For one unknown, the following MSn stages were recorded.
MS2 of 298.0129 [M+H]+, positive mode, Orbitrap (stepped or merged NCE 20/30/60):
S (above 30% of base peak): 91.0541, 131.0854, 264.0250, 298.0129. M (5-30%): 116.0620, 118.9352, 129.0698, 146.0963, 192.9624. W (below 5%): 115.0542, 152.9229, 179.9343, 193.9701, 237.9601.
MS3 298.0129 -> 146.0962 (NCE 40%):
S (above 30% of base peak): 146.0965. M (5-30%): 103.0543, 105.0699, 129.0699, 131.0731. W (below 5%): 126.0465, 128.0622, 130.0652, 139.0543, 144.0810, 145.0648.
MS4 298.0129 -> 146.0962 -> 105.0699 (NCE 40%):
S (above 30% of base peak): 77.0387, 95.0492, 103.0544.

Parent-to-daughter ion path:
C13H13ClNOS2+ -(C3HClOS2)-> C10H12N+ -(C2H3N)-> C8H9+
Q: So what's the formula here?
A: C13H12ClNOS2
Q: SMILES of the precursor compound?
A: CC1c2ccccc2CCN1c1ssc(=O)c1Cl
